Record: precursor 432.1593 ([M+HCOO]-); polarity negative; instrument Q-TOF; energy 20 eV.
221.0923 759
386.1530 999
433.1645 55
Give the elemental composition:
C20H25N3O3S
Give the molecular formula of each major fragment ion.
386.1530 C20H24N3O3S-, 221.0923 C11H13N2O3-
What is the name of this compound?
1-(furan-3-carbonyl)-N-[2-(4,5,6,7-tetrahydro-1,3-benzothiazol-2-yl)ethyl]piperidine-4-carboxamide
Deduced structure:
o1ccc(C(=O)N2CCC(C(=O)NCCc3nc4c(s3)CCCC4)CC2)c1
